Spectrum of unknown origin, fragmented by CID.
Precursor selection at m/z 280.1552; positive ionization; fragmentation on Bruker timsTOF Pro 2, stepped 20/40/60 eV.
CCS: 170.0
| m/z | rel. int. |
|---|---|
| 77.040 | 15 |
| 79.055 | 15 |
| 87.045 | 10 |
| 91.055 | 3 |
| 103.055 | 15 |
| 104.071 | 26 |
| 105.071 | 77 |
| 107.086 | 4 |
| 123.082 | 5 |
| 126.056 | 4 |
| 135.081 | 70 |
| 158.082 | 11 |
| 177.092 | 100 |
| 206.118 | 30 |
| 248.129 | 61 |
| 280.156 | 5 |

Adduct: [M+H]+
Fragments: 248.129 C14H18NO3+; 206.118 C12H16NO2+; 177.092 C11H13O2+; 135.081 C9H11O+; 105.071 C8H9+; 104.071 C4H10NO2+; 103.055 C8H7+; 79.055 C6H7+
Neutral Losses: CH4O (methanol) to 248.129; C3H6O2 (C3H6O2 (methyl acetate or propionic acid)) to 206.118
Formula: C15H21NO4
Groups: ester; amide; methoxy; benzene ring
Smiles: c1(C)ccc(C)c(OCCC(=O)NCCC(=O)OC)c1
